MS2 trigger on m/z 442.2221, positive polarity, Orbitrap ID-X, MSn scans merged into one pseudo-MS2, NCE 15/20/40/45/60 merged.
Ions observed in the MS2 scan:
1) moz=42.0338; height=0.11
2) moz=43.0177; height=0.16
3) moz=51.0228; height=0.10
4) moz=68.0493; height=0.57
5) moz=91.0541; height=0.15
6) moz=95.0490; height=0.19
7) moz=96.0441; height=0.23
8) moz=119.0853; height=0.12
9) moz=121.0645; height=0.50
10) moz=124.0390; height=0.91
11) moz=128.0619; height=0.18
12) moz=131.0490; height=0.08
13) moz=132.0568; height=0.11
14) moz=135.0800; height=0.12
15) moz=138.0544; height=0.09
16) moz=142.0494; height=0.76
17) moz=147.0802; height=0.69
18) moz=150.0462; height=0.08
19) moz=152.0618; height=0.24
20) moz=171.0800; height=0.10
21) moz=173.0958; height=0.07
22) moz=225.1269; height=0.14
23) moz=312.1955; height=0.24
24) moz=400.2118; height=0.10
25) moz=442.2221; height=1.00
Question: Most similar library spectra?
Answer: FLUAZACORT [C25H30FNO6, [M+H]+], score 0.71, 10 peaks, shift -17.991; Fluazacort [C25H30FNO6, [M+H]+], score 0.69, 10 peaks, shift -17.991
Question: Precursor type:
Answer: [M+H]+
Question: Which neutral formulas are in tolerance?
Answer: C25H31NO6 (-0.7 ppm), C19H32N5O5P (+1.6 ppm), C18H33F6NO2S (+2.7 ppm), C20H34F3NO4S (-2.8 ppm), C19H32F4N3O2P (-4.5 ppm); 53 CHNOPSFCl formulas within 5 ppm
Question: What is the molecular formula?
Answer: C25H31NO6
Question: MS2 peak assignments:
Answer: 147.0802 C10H11O+, 142.0494 C6H8NO3+, 124.0390 C6H6NO2+
Question: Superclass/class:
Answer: Steroids and steroid derivatives / Pregnane steroids
Question: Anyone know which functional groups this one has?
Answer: ester; ketone; alcohol; steroid-type tetracycle
Question: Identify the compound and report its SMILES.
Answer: CC(=O)OCC(=O)C12N=C(C)OC1CC1C3CCC4=CC(=O)C=CC4(C)C3C(O)CC12C
Question: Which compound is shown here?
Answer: Deflazacort
